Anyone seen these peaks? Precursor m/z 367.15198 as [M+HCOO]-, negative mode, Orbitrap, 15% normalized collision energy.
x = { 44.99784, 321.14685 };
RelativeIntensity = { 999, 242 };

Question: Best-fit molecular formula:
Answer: C17H18N6O
Question: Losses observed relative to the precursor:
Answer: CH2O2 (formic acid from the adduct) to 321.14685
Question: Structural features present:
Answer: amide, pyridine, piperidine
Question: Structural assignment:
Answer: NC(=O)c1cnccc1N1CCC(c2nnc3ccccn23)CC1
